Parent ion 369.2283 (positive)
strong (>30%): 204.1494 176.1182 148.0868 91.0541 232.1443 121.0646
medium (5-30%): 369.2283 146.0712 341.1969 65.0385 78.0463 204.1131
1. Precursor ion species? [M+H]+
2. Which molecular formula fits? C21H28N4O2
3. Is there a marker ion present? 91.0541 = benzyl/tropylium
4. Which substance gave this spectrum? 2-(DIETHYLAMINO)-N-[(3-METHOXYPHENYL)METHYL]-5,6,7,8-TETRAHYDROQUINAZOLINE-6-CARBOXAMIDE
5. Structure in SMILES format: CCN(CC)c1ncc2c(n1)CCC(C(=O)NCc1cccc(OC)c1)C2
6. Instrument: Orbitrap ID-X, MSn scans merged into one pseudo-MS2
7. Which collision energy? merged NCE 20/40/45/60
